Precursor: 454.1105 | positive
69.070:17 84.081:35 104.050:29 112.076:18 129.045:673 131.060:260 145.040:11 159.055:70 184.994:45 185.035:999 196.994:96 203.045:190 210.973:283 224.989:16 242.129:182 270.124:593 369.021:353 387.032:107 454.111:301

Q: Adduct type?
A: [M+H]+
Q: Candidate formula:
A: C22H20ClN5O2S
Q: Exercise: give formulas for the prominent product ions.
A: 369.021 C17H10ClN4O2S+; 270.124 C15H16N3O2+; 242.129 C14H16N3O+; 210.973 C8H4ClN2OS+; 196.994 C8H6ClN2S+; 185.035 C10H5N2O2+; 131.060 C8H7N2+; 129.045 C8H5N2+
Q: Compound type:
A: Benzopyrazoles / Indazoles
Q: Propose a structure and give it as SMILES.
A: O=C(Cn1nc(C(=O)N2CCCCC2)c2ccccc21)Nc1nc2ccc(Cl)cc2s1
Q: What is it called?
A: N~1~-(6-CHLORO-1,3-BENZOTHIAZOL-2-YL)-2-[3-(PIPERIDINOCARBONYL)-1H-INDAZOL-1-YL]ACETAMIDE
Q: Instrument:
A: Orbitrap ID-X
Q: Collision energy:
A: NCE 20/30/60 merged
